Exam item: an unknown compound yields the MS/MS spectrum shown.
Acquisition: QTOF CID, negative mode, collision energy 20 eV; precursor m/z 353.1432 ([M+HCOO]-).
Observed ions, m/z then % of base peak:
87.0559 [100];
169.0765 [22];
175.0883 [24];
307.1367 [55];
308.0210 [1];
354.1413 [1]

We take [M+HCOO]-, so the intact neutral weighs 353.1432 - 44.9982 = 308.1450 Da.
Formula: C15H18F2N4O, +0.4 ppm, RDBE 8 (one of 31 candidates at 10 ppm).
Breaking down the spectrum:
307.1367 C15H17F2N4O-, loss of formic acid from the adduct (CH2O2)
169.0765 C11H9N2-, loss of C5H10F2N2O3
87.0559 C3H7N2O-, loss of C13H12F2N2O2
Top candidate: 1-{2-[1-(difluoromethyl)-1H-imidazol-2-yl]-1-phenylethyl}-3-ethylurea, C15H18F2N4O, SMILES CCNC(=O)NC(Cc1nccn1C(F)F)c1ccccc1
